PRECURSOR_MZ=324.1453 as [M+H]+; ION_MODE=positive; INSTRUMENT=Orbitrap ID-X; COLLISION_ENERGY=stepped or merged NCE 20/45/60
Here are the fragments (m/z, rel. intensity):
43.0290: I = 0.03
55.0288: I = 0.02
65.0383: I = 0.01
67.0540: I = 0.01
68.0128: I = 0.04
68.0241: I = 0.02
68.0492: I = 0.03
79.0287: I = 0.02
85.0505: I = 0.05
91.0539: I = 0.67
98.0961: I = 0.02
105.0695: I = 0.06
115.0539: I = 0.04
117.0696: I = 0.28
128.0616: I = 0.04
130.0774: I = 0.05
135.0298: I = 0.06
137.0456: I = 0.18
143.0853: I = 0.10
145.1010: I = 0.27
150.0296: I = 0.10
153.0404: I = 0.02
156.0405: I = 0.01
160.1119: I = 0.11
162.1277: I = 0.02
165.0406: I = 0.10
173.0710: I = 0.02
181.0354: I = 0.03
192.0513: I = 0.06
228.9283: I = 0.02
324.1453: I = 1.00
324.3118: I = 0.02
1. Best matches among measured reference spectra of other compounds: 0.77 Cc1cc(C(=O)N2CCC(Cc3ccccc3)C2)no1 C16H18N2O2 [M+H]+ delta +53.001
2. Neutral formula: C17H17N5O2
3. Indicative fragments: 91.0539 = benzyl/tropylium
4. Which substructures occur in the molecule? amide, benzene ring, pyrrolidine, pyrimidine
5. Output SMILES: O=C(c1cc(=O)n2[nH]cnc2n1)N1CCC(Cc2ccccc2)C1
